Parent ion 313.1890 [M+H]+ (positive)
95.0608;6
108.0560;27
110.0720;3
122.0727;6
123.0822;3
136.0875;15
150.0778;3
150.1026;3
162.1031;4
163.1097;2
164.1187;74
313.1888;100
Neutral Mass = 312.1811
Formula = C15H20N8
Smiles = N1(c2cnn(C)c2)CCCC(Nc2ccc3nnc(C)n3n2)C1
Instrument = Bruker timsTOF Pro 2
Collision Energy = 20/40/60 eV combined
Ccs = 183.1
